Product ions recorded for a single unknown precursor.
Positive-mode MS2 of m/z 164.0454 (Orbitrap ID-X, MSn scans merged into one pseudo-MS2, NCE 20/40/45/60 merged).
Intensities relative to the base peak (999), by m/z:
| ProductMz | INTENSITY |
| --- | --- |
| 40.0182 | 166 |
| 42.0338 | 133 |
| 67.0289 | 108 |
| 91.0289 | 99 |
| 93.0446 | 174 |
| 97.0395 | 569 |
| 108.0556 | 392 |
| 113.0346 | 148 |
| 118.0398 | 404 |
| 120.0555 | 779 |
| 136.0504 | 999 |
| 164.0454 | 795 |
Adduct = [M+H]+
Neutral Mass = 163.0382
Precursor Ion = C7H6N3O2+
Fragments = 136.0504 C6H6N3O+, 120.0555 C6H6N3+, 118.0398 C6H4N3+
Neutral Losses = CO (carbon monoxide) to 136.0504, CO2 (carbon dioxide) to 120.0555, CH2O2 (formic acid (or H2O + CO)) to 118.0398
Formula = C7H5N3O2
Rdbe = 7
Groups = carboxylic acid, imidazole, pyrimidine
Name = IMIDAZO[1,2-A]PYRIMIDINE-6-CARBOXYLIC ACID
Smiles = O=C(O)c1cnc2nccn2c1
